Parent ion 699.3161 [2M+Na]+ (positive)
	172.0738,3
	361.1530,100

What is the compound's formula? C20H22N2O3
Fragment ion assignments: 361.1530 C20H22N2NaO3+, 172.0738 C9H11NNaO+
Which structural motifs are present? alcohol, methoxy, urea, benzene ring
Give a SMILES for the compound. C1(NC(=O)NC2c3ccccc3CC2O)CC1c1ccccc1OC
Record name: 1-(2-hydroxy-2,3-dihydro-1H-inden-1-yl)-3-[2-(2-methoxyphenyl)cyclopropyl]urea
Instrument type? Bruker timsTOF Pro 2
CE: stepped 20/40/60 eV
Collision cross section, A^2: 263.3
